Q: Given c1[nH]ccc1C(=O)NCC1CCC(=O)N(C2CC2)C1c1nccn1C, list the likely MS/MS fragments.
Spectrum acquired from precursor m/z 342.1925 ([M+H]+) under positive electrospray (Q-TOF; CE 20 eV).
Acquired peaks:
[150.0918, 7] [163.0873, 8] [192.1134, 6] [220.1449, 73] [232.1447, 14] [249.1716, 9] [285.1347, 14] [342.1928, 100]
